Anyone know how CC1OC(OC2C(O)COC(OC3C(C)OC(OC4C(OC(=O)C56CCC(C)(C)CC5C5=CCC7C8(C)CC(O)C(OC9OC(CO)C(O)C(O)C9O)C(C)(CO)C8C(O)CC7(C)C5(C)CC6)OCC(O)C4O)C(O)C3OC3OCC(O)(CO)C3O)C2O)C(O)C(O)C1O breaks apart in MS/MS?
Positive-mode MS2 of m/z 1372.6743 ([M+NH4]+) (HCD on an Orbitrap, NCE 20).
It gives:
279.1080 (100), 469.3316 (95), 451.3216 (57), 293.1236 (44), 111.0439 (39), 439.3233 (30), 243.0862 (28), 433.3094 (26)
